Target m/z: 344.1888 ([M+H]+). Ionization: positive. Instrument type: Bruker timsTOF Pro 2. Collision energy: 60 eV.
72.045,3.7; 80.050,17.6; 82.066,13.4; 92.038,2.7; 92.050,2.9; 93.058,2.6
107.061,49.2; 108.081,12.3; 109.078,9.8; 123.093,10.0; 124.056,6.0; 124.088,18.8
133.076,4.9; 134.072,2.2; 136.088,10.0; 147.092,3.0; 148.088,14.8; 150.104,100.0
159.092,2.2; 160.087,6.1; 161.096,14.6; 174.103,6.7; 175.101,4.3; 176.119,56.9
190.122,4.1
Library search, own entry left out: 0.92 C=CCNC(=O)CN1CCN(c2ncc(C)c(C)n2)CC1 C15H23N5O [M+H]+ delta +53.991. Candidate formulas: C18H22FN5O (+2.0 ppm), C11H27FN5O4P (+8.9 ppm), C20H25NO4 (+9.2 ppm); 37 CHNOPSFCl formulas within 10 ppm. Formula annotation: C18H22FN5O. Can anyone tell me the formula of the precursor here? C18H23FN5O+. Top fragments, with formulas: 174.103 C10H12N3+, 160.087 C9H10N3+, 133.076 C8H9N2+, 124.056 C7H7FN+, 82.066 C5H8N+, 80.050 C5H6N+, 72.045 C3H6NO+. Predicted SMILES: Cc1cnc(N2CCN(CC(=O)Nc3ccc(F)cc3)CC2)nc1C.
